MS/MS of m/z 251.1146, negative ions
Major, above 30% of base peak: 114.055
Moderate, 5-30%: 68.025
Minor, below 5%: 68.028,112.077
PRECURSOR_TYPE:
[M-H]-
Chemical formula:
C11H16N4O3
Which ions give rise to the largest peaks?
114.055 C5H8NO2-; 68.025 C2H2N3-
rdbe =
6
Connectivity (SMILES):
O=C(O)C1CCCN1C(=O)CCCn1cncn1
Which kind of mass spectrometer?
Bruker timsTOF Pro 2
Energy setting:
60 eV
CCS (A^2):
155.7
